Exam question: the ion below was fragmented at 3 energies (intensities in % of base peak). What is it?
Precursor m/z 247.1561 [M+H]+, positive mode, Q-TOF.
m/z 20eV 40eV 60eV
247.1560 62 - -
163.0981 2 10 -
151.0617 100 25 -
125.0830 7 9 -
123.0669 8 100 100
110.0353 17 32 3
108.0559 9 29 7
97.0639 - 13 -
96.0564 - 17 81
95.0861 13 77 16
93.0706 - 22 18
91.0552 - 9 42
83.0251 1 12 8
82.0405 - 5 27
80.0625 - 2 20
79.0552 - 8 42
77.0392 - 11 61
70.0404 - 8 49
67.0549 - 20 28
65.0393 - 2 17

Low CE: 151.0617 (C6H7N4O+) most intense. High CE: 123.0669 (C5H7N4+) most intense.
{"formula": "C13H18N4O", "smiles": "O=C(C(C1CC1)C1CC1)N1CCn2ncnc2C1"}
